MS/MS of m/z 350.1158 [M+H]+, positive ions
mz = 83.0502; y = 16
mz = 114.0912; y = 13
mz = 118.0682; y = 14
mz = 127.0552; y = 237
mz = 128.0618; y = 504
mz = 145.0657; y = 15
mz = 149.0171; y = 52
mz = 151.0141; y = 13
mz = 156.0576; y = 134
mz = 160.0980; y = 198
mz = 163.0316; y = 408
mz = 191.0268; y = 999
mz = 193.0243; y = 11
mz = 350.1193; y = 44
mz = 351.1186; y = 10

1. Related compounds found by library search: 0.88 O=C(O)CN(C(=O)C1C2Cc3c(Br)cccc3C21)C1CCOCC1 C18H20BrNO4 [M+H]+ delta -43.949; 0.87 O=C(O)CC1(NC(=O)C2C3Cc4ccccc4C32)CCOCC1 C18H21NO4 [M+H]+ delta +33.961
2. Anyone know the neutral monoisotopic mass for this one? 349.1081
3. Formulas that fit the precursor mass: C18H20ClNO4 (+1.3 ppm), C15H22F2NO2PS (+2.4 ppm), C14H18F3N3O2S (+3.8 ppm), C15H24ClNO4S (-8.4 ppm), C10H21ClFN3O7 (+9.5 ppm); 83 CHNOPSFCl formulas within 10 ppm
4. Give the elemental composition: C18H20ClNO4
5. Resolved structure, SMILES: O=C(O)CN(C(=O)C1C2Cc3c(Cl)cccc3C21)C1CCOCC1
6. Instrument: Bruker timsTOF Pro 2
7. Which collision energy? 20/40/60 eV combined
8. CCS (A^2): 181.7
